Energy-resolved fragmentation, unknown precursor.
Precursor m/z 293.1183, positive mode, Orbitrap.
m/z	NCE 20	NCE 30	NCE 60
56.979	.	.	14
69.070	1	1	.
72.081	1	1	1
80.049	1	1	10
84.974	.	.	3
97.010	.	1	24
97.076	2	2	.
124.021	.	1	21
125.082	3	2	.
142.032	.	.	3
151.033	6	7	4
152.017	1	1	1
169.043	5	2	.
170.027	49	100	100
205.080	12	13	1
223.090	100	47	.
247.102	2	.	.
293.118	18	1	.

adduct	[M+H]+
fragments	223.090 C11H15N2OS+; 205.080 C11H13N2S+; 124.021 C6H6NS+
formula	C12H16N6OS
smiles	CC(C)C(NC(=O)c1csc(C2CC2)n1)c1nn[nH]n1
